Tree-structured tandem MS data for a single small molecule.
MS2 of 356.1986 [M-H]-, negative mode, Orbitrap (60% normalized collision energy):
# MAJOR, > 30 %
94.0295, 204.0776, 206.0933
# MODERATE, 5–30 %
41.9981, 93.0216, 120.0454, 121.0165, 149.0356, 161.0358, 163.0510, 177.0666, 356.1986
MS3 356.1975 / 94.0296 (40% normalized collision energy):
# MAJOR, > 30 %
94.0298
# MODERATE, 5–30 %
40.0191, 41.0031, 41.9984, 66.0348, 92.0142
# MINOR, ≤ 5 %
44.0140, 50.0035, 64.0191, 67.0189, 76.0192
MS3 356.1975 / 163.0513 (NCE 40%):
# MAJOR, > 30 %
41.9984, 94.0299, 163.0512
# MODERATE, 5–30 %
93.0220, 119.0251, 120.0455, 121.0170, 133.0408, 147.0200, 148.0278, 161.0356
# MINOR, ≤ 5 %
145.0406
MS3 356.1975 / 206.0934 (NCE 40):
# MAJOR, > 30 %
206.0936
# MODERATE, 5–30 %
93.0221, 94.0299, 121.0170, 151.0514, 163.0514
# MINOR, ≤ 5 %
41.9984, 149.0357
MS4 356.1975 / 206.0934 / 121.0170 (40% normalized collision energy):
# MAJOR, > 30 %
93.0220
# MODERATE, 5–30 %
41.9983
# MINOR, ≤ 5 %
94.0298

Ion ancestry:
C20H26N3O3-, minus C15H22N2O2 gives C5H4NO-
C20H26N3O3-, minus C12H19NO gives C8H7N2O2-
C20H26N3O3-, minus C10H14O gives C10H12N3O2-, minus C4H9N2 gives C6H3NO2-
Formula	C20H27N3O3
Smiles	O=C(c1ccc(=O)[nH]c1)N1CCN(C(=O)C2CC2C2CCCCC2)CC1
